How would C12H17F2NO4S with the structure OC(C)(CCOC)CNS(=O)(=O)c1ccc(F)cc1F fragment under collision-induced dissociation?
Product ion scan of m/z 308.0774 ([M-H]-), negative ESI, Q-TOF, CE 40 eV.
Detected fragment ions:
113.020:100 "C6H3F2-"
191.994:79 "C6H4F2NO2S-"
171.987:79 "C6H3FNO2S-"
111.024:30
93.014:29 "C6H2F-"
158.992:25 "C6H4FO2S-"
126.012:20
95.030:15 "C6H4F-"
77.965:15 "NO2S-"
110.016:14
124.020:10
176.983:8 "C6H3F2O2S-"
174.987:8
242.030:5
128.031:3
104.014:2
CCS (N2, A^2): 176.6
